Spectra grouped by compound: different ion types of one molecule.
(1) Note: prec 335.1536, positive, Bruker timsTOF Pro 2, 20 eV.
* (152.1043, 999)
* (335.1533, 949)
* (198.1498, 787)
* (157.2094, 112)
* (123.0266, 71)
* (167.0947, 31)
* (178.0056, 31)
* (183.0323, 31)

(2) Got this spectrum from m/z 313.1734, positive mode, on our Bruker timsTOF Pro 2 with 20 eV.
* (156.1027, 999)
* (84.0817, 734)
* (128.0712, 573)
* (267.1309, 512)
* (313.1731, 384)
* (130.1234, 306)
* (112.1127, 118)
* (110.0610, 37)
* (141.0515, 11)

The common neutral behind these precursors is 312.1644 from 335.1536 as [M+Na]+; 312.1661 from 313.1734 as [M+H]+.
{"formula": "C16H22F2N2O2", "fragments": "from the [M+H]+ precursor, 267.1309 C14H17F2N2O+, 156.1027 C8H14NO2+, 130.1234 C7H16NO+, 128.0712 C6H10NO2+, 84.0817 C5H10N+", "name": "N-[2-(2,4-difluorophenyl)ethyl]-4-ethoxypiperidine-1-carboxamide", "smiles": "CCOC1CCN(C(=O)NCCc2ccc(F)cc2F)CC1"}
